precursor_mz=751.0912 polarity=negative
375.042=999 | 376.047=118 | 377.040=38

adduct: [2M-H]-
formula: C14H17ClN2O6S
precursor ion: C28H33Cl2N4O12S2-
fragments: 375.042 C14H16ClN2O6S-
instrument: Bruker timsTOF Pro 2
collision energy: 20 eV
ccs: 249.4
